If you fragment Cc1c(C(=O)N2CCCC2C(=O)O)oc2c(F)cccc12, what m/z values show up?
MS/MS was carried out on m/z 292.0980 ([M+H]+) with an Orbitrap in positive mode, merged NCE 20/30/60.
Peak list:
m/z 91.0539 (5)
m/z 119.0489 (5)
m/z 121.0446 (21) <C8H6F+>
m/z 133.0446 (4) <C9H6F+>
m/z 149.0396 (7) <C9H6FO+>
m/z 177.0346 (100) <C10H6FO2+>
m/z 246.0924 (53) <C14H13FNO2+>
